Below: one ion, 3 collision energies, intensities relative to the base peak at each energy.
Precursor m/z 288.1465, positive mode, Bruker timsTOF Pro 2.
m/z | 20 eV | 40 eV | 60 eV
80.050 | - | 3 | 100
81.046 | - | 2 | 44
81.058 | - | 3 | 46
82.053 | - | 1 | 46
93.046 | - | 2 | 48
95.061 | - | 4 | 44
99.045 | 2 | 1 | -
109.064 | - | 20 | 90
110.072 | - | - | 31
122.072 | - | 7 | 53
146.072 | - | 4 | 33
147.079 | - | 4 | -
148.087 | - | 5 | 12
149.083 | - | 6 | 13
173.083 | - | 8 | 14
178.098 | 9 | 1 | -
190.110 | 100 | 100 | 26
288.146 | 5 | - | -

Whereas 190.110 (C9H12N5+) is the most intense fragment under gentle conditions, 80.050 (C5H6N+) prevails under harsh ones.
ADDUCT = [M+H]+
FRAGMENTS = 190.110 C9H12N5+, 173.083 C9H9N4+, 148.087 C8H10N3+, 146.072 C8H8N3+, 122.072 C6H8N3+, 110.072 C5H8N3+, 95.061 C5H7N2+, 93.046 C5H5N2+
FORMULA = C14H17N5O2
SMILES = Cc1ccc(-n2nc(C)cc2NC(=O)C2CCOC2)nn1
NAME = N-[3-methyl-1-(6-methylpyridazin-3-yl)-1H-pyrazol-5-yl]oxolane-3-carboxamide
